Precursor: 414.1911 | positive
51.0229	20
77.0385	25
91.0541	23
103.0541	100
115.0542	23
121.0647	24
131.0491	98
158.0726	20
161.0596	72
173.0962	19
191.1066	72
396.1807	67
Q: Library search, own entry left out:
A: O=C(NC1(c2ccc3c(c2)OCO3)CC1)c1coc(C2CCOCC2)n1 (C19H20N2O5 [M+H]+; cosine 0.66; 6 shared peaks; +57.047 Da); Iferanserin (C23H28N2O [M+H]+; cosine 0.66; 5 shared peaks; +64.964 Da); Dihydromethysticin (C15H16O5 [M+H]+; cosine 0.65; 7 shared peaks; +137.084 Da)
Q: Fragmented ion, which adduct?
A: [M+H]+
Q: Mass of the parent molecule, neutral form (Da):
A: 413.1838
Q: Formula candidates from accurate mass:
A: C23H27NO6 (0.0 ppm), C21H29F2NO3S (+0.5 ppm), C16H25ClFN9O (-4.0 ppm); 47 CHNOPSFCl formulas within 5 ppm
Q: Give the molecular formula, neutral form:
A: C23H27NO6
Q: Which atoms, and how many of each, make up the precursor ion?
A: C23H28NO6+
Q: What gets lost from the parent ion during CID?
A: H2O (water) to 396.1807
Q: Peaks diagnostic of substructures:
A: 91.0541 = benzyl/tropylium; 77.0385 = phenyl
Q: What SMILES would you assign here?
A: COc1ccccc1C1(C(=O)NCCC(O)c2ccc3c(c2)OCO3)CCOCC1
Q: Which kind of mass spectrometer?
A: Orbitrap ID-X, MSn scans merged into one pseudo-MS2
Q: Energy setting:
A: merged NCE 15/20/40/60
